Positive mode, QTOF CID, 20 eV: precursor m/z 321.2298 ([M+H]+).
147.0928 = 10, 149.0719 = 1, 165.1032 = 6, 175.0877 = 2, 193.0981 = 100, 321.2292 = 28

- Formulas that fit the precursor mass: C17H28N4O2 (+4.1 ppm), C17H36OS2 (+5.5 ppm), C16H32O6 (+8.2 ppm); 12 CHNOPSFCl formulas within 10 ppm
- What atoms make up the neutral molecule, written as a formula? C17H28N4O2
- Write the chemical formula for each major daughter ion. 193.0981 C10H13N2O2+, 165.1032 C9H13N2O+, 147.0928 C9H11N2+
- Functional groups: amide; tertiary amine; piperazine; pyrazole
- Which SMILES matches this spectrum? CCN1CCN(C(=O)c2cn(C)nc2C2CCOCC2)C(C)C1
